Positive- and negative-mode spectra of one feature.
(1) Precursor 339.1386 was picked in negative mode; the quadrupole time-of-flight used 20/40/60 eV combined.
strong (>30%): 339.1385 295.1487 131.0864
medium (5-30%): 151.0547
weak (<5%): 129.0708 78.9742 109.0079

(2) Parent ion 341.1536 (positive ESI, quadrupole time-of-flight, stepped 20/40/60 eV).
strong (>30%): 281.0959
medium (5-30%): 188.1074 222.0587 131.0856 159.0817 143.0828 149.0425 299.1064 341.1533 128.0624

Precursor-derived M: 340.1459 from 339.1386 as [M-H]-; 340.1463 from 341.1536 as [M+H]+.
{"formula": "C16H24N2O4S", "fragments": "from the [M-H]- precursor, 295.1487 C15H23N2O2S-; 151.0547 C4H11N2O2S-; 131.0864 C10H11-", "smiles": "Cc1ccc(C2CN(S(=O)(=O)N(C)C(C)C)CC2C(=O)O)cc1"}
